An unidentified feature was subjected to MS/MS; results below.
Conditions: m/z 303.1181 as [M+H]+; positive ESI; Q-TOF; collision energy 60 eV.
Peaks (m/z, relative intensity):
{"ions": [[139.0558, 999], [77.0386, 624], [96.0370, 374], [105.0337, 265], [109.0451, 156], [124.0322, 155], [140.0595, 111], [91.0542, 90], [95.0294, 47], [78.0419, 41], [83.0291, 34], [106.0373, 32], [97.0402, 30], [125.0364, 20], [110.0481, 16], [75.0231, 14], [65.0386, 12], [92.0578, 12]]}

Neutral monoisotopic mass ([M+H]+): 303.1181 - 1.0073 = 302.1108 Da
A 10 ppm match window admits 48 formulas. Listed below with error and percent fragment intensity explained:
C13H17ClF2N4 -0.5 ppm, 92%
C11H13F3N6O +1.8 ppm, 94%
C13H19FN2O3S +2.6 ppm, 100%
C14H12F2N6 +5.5 ppm, 93%
The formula C13H19FN2O3S best accounts for the observed fragments, at +2.6 ppm and RDBE 5.
Proposed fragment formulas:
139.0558 C8H8FO+, loss of C5H12N2O2S
124.0322 C7H5FO+, loss of C6H15N2O2S
109.0451 C7H6F+, loss of C6H14N2O3S; fluorobenzyl
105.0337 C7H5O+, loss of C6H15FN2O2S
96.0370 C6H5F+, loss of C7H15N2O3S
95.0294 C6H4F+, loss of C7H16N2O3S
91.0542 C7H7+, loss of C6H13FN2O3S; benzyl/tropylium
83.0291 C5H4F+, loss of C8H16N2O3S
77.0386 C6H5+, loss of C7H15FN2O3S; phenyl
Fragments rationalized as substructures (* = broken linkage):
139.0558 *Cc1ccc(OC)c(F)c1
124.0322 *c1ccc(OC)c(F)c1
109.0451 *Cc1ccc(*)c(F)c1
105.0337 *c1ccc(OC)c(*)c1
Result: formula C13H19FN2O3S, SMILES CNS(=O)(=O)C1CCN(Cc2ccc(OC)c(F)c2)C1
